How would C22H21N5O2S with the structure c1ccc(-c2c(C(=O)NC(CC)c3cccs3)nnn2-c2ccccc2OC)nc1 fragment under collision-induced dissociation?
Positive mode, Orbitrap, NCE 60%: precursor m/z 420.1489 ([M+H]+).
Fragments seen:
| mass/charge | int | ion |
| :--- | :--- | :--- |
| 91.054 | 3 | C7H7+ |
| 97.010 | 100 | C5H5S+ |
| 104.049 | 5 |  |
| 125.042 | 60 | C7H9S+ |
| 145.039 | 2 |  |
| 168.081 | 2 |  |
| 180.068 | 10 |  |
| 193.076 | 9 |  |
| 195.091 | 5 |  |
| 208.063 | 6 |  |
| 210.079 | 10 |  |
| 220.063 | 4 |  |
| 223.087 | 5 |  |
| 236.058 | 42 |  |
| 251.081 | 5 |  |
